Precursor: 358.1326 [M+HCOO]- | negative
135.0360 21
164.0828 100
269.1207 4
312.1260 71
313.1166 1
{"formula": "C16H16FN5O", "smiles": "Cn1cc(C2CN(c3cccc(F)c3C#N)CC2C(N)=O)cn1", "instrument": "Bruker timsTOF Pro 2", "collision_energy": "stepped 20/40/60 eV", "ccs": "196.4"}
